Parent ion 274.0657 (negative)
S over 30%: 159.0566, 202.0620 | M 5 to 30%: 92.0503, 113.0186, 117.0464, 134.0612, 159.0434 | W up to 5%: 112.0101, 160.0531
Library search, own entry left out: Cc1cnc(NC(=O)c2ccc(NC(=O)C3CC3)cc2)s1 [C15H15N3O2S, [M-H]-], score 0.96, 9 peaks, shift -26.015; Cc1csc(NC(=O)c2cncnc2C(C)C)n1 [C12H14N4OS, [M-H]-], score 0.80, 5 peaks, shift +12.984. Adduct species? [M-H]-. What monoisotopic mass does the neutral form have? 275.0728. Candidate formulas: C13H13N3O2S (+0.5 ppm), C8H16F2NO5P (-1.6 ppm), C7H18ClN3O4S (+8.4 ppm), C9H13N3O7 (-8.6 ppm); 33 CHNOPSFCl formulas within 10 ppm. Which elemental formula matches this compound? C13H13N3O2S. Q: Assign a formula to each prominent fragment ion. 159.0566 C9H7N2O-; 134.0612 C8H8NO-; 117.0464 C7H5N2-; 113.0186 C4H5N2S-; 112.0101 C4H4N2S-; 92.0503 C6H6N-. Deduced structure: CC(=O)Nc1ccc(C(=O)Nc2ncc(C)s2)cc1. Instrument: Bruker timsTOF Pro 2. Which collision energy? 40 eV. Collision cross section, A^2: 167.8.
